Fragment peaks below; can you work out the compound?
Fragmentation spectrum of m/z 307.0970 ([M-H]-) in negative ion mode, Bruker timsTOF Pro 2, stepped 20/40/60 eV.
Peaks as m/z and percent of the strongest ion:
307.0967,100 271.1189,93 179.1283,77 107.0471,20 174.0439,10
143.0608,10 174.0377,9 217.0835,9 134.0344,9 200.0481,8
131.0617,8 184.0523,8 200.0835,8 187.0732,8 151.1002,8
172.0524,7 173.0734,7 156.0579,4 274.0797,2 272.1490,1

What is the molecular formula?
C14H17ClN4O2
Putative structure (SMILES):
CCN1CCN(C(=O)c2ccc(Cl)o2)CC1c1ncc[nH]1
Name:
4-(5-chlorofuran-2-carbonyl)-1-ethyl-2-(1H-imidazol-2-yl)piperazine
